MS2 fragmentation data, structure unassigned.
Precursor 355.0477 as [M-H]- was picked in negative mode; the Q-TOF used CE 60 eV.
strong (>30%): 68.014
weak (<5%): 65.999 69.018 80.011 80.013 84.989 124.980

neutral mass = 356.0555
precursor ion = C14H10F3N4O2S-
fragments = 84.989 CF3O-, 68.014 C3H2NO-
formula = C14H11F3N4O2S
rdbe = 10
groups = benzene ring, trifluoromethyl
smiles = CC(Nc1nnc(-c2ccon2)s1)c1ccc(OC(F)(F)F)cc1
